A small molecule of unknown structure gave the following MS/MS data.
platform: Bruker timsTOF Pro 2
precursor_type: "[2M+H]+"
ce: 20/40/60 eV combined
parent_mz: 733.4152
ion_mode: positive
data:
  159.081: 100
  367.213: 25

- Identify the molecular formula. C21H26N4O2
- Structural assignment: Cc1cc2cc(CNCC3CC(=O)N(C)C3c3cnn(C)c3)oc2cc1C
